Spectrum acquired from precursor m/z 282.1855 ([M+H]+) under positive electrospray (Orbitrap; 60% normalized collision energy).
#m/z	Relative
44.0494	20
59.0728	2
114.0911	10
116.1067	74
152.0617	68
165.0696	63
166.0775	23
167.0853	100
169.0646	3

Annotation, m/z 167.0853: C13H11+. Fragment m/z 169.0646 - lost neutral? C7H15N. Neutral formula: C19H23NO. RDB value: 9. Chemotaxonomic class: Benzenoids > Benzene and substituted derivatives > Diphenylmethanes. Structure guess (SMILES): C1CC(OC(c2ccccc2)c2ccccc2)CCN1C. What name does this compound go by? diphenylpyraline.
